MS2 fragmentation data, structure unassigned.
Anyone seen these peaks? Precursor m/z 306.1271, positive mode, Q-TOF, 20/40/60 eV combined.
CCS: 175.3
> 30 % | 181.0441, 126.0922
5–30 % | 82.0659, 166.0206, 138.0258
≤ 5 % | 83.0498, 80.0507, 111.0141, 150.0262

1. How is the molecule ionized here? [M+H]+
2. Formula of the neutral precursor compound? C15H19N3O2S
3. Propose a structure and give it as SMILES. COc1ccc2nc(NC(=O)CC3CCNCC3)sc2c1
